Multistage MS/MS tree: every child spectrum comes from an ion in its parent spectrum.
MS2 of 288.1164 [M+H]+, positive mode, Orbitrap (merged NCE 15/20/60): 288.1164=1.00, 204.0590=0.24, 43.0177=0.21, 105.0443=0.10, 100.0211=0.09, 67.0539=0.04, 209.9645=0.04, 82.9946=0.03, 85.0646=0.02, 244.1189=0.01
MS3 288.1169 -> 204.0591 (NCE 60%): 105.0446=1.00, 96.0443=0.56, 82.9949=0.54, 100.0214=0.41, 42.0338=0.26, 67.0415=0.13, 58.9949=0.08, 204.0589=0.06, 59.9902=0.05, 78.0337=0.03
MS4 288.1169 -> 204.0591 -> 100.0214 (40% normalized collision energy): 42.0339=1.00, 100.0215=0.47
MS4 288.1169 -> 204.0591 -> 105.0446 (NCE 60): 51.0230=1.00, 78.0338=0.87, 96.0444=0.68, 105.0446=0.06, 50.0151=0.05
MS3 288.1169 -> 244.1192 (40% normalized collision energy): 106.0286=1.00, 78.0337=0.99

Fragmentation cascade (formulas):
C15H18N3OS+ -(C5H8O)-> C10H10N3S+
Best-fit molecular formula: C15H17N3OS. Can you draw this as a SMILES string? Cc1cc(SCC2CCCO2)nc(-c2ccccn2)n1.
